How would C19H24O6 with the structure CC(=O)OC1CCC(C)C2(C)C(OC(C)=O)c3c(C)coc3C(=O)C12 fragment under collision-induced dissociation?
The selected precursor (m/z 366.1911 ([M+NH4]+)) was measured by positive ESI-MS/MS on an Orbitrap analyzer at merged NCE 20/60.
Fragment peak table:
m/z 289.1442 | height 100 | annotation C17H21O4+,
m/z 229.1228 | height 21 | annotation C15H17O2+,
m/z 123.0439 | height 8 | annotation C7H7O2+,
m/z 159.0804 | height 8 | annotation C11H11O+,
m/z 247.1333 | height 7 | annotation C15H19O3+,
m/z 201.1275 | height 5 | annotation C14H17O+,
m/z 137.0597 | height 5 | annotation C8H9O2+,
m/z 187.1120 | height 4 | annotation C13H15O+,
m/z 214.0989 | height 3 | annotation C14H14O2+,
m/z 131.0854 | height 3 | annotation C10H11+,
m/z 307.1546 | height 3 | annotation C17H23O5+,
m/z 199.0754 | height 3 | annotation C13H11O2+
